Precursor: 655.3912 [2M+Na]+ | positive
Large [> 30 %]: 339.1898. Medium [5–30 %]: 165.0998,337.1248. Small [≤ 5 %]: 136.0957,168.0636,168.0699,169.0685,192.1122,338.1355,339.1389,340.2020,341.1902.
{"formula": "C16H24N6O", "fragments": "339.1898 C16H24N6NaO+; 165.0998 C7H14N2NaO+", "name": "{[1-(2,6-dimethylphenyl)-1H-1,2,3,4-tetrazol-5-yl]methyl}[(4-methylmorpholin-2-yl)methyl]amine", "smiles": "Cc1cccc(C)c1-n1nnnc1CNCC1CN(C)CCO1", "instrument": "Bruker timsTOF Pro 2", "collision_energy": "40 eV", "ccs": "257.1"}
